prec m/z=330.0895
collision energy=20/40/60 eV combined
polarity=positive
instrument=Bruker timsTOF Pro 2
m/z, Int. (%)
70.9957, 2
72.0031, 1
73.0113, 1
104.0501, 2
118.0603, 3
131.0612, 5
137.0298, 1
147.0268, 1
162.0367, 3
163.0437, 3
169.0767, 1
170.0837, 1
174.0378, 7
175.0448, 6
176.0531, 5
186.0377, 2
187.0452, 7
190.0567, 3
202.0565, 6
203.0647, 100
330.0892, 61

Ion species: [M+H]+. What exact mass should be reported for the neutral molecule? 329.0810. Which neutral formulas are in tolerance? C14H14F3N3OS (+3.8 ppm), C10H21FN3O2PS2 (+7.7 ppm), C13H14ClF2N5O (-9.9 ppm); 74 CHNOPSFCl formulas within 10 ppm. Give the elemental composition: C14H14F3N3OS. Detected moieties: amide; aniline nitrogen; benzene ring; thiazole; trifluoromethyl. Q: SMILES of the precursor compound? N(CC(=O)NCC(F)(F)F)c1cccc(-c2nc(C)cs2)c1.
